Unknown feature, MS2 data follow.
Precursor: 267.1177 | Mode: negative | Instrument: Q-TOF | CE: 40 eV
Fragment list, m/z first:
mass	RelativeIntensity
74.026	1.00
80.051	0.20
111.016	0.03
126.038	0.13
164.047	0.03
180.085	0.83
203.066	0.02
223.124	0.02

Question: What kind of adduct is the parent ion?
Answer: [M-H]-
Question: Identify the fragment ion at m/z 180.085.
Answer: C10H14NS-
Question: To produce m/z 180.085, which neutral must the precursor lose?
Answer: C3H5NO2
Question: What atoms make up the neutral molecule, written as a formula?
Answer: C13H20N2O2S
Question: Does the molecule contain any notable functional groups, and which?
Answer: carboxylic acid; tertiary amine; piperidine; thiazole
Question: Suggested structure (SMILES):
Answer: CC(C)c1csc(C2CCCN(CC(=O)O)C2)n1
Question: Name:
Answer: 2-{3-[4-(propan-2-yl)-1,3-thiazol-2-yl]piperidin-1-yl}acetic acid
